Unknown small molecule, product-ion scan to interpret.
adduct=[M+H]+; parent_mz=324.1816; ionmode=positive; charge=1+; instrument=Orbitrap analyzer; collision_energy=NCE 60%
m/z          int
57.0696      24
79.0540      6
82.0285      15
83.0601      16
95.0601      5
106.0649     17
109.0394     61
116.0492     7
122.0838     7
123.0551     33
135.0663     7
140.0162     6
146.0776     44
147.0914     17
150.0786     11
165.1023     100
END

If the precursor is [M+H]+, then M = 324.1816 - 1.0073 = 323.1743 Da.
Mass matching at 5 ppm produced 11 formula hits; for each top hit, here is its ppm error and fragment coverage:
C18H21N5O -0.9 ppm, 87%
C10H23ClFN9 -1.8 ppm, 54%
C13H21F4N5 +3.1 ppm, 32%
C15H27F2NO2S +3.9 ppm, 24%
C15H22FN5O2 -4.4 ppm, 87%
Fragment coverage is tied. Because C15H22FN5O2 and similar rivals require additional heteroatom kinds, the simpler C18H21N5O is chosen (-0.9 ppm; RDBE 11).
Main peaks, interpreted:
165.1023 C9H13N2O+, loss of C9H9N3
147.0914 C9H11N2+, loss of C9H11N3O
109.0394 C5H5N2O+, loss of C13H17N3
106.0649 C7H8N+, loss of C11H14N4O
57.0696 C4H9+, loss of C14H13N5O; butyl cation
Result: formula C18H21N5O, SMILES c1cc(NC(=O)c2cn(C)nc2C(C)(C)C)cc(-c2cn[nH]c2)c1
